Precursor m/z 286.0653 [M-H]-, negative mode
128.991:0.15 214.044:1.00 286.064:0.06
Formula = C13H15ClFNO3
Fragments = 214.044 C10H10ClFNO-, 128.991 C6H3ClF-
Rdbe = 6
Smiles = c1c(C(=O)N(CCC(=O)O)C(C)C)ccc(F)c1Cl
Instrument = Bruker timsTOF Pro 2
Collision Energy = 20 eV
Ccs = 174.5
